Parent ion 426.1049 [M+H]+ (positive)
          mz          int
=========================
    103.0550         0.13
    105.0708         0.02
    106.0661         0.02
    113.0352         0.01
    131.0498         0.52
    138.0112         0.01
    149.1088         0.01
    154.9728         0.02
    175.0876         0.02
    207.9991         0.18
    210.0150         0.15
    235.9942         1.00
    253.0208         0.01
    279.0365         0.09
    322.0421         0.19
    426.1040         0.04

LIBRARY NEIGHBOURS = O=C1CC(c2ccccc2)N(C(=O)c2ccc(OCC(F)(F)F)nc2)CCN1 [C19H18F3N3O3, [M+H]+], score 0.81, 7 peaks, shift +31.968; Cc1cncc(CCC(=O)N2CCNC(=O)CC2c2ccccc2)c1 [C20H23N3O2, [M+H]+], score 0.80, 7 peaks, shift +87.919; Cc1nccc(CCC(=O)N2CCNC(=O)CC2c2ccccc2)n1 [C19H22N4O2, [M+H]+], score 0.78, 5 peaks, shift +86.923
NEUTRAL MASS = 425.0965
FORMULA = C22H20ClN3O2S
RDBE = 14
SMILES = Cc1nc(-c2cccc(Cl)c2)sc1C(=O)N1CCNC(=O)CC1c1ccccc1
INSTRUMENT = Bruker timsTOF Pro 2
COLLISION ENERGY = 40 eV
CCS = 201.4
